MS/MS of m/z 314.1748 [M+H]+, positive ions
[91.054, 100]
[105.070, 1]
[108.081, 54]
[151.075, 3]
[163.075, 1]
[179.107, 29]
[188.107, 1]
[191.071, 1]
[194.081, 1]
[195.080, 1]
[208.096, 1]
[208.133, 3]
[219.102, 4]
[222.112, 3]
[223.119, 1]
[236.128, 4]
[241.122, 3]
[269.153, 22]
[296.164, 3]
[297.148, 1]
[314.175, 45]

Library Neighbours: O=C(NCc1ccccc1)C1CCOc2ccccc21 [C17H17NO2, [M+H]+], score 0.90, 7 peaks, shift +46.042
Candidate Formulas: C19H23NO3 (-0.9 ppm), C14H24ClN5O (+1.9 ppm), C14H26F3NOS (-3.8 ppm), C12H20FN7O2 (+4.1 ppm); 15 CHNOPSFCl formulas within 5 ppm
Formula: C19H23NO3
Fragments: 236.128 C13H18NO3+, 219.102 C13H15O3+, 179.107 C11H15O2+, 108.081 C7H10N+, 91.054 C7H7+
Smiles: CCOc1ccc(CC(=O)NCc2ccccc2)cc1OCC
Instrument: Orbitrap ID-X
Collision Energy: 20% (normalized)
